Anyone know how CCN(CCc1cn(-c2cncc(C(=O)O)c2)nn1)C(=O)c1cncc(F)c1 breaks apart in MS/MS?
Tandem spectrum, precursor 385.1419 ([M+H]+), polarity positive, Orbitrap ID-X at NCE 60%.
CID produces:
Tall (above 30% of base peak): 114.0354	124.0197 [C6H3FNO+]	96.0247 [C5H3FN+]. Medium (5-30%): 94.0290 [C5H4NO+]	140.0348	189.0669	76.0183 [C5H2N+]	145.0767	177.0833 [C10H10FN2+]	112.0397	123.0356 [C6H4FN2+]	118.0656. Short (below 5%): 180.0702 [C9H9FN2O+]	163.0674 [C9H8FN2+]	161.0717	104.0133 [C6H2NO+].
